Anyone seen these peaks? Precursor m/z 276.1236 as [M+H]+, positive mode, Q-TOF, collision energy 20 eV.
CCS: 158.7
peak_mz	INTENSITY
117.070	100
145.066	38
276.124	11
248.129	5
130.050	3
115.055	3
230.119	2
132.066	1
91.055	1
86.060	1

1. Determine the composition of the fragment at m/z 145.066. C10H9O+
2. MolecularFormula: C15H17NO4
3. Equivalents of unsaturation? 8
4. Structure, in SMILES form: O=C(O)C1CN(C(=O)C2(c3ccccc3)CC2)CCO1
5. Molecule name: 4-(1-phenylcyclopropanecarbonyl)morpholine-2-carboxylic acid
